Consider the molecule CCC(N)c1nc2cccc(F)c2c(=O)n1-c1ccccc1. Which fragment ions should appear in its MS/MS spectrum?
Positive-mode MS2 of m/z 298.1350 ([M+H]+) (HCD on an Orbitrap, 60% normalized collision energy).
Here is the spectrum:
• (252.0696,38)
• (241.0773,571)
• (148.0190,55)
• (138.0346,1000)
• (110.0397,104)
• (104.0491,176)
• (95.0487,26)
• (58.0648,178)
• (46.0649,28)
